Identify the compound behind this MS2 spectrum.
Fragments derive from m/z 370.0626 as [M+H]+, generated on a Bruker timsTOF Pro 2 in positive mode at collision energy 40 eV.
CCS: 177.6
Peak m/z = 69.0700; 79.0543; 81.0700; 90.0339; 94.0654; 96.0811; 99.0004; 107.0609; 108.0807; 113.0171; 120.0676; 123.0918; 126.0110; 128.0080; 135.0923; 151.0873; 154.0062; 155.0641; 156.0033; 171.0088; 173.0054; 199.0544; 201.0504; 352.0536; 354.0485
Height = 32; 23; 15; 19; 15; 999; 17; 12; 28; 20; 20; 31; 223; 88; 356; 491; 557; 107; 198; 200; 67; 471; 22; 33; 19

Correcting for [M+H]+, the parent compound comes out at 370.0626 - 1.0073 = 369.0553 Da.
formula_candidates=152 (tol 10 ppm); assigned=C15H16ClN3O4S; error=+0.9 ppm; rdbe=9
Going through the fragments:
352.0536 C15H15ClN3O3S+, loss of water (H2O)
199.0544 C8H11N2O2S+, loss of C7H6ClNO2
155.0641 C7H11N2S+, loss of C8H6ClNO4
154.0062 C7H5ClNO+, loss of C8H12N2O3S
135.0923 C8H11N2+, loss of C7H6ClNO4S
126.0110 C6H5ClN+, loss of C9H12N2O4S
123.0918 C7H11N2+, loss of C8H6ClNO4S
69.0700 C5H9+, loss of C10H8ClN3O4S
Substructures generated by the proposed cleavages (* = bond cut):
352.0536 *C(=O)c1cc(NS(=O)(=O)c2cn3c(n2)CCCC3C)ccc1Cl
199.0544 *S(=O)(=O)c1cn2c(n1)CCCC2C
154.0062 *Nc1ccc(Cl)c(C(*)=O)c1
135.0923 *c1cn2c(n1)CCCC2C
Record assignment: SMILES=C1CCc2nc(S(=O)(=O)Nc3ccc(Cl)c(C(=O)O)c3)cn2C1C; formula=C15H16ClN3O4S
